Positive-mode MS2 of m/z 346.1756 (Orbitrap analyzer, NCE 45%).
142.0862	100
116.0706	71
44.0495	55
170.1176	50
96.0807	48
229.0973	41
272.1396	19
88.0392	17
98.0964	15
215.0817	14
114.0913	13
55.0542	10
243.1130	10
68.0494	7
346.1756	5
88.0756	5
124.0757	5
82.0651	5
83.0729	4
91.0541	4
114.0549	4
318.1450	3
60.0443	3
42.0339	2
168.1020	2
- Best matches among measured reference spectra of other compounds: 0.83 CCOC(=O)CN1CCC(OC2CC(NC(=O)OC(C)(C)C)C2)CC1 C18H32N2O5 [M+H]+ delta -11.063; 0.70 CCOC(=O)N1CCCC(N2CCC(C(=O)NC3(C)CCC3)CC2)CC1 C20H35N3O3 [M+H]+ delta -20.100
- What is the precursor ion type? [M+H]+
- Which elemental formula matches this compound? C18H23N3O4
- Assign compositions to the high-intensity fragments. 272.1396 C15H18N3O2+, 229.0973 C13H13N2O2+, 170.1176 C9H16NO2+, 142.0862 C7H12NO2+, 116.0706 C5H10NO2+, 96.0807 C6H10N+, 88.0392 C3H6NO2+, 44.0495 C2H6N+
- Inferred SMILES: C1CC(N2CC(=O)N(c3ccccc3)C2=O)CCN1CC(=O)OCC
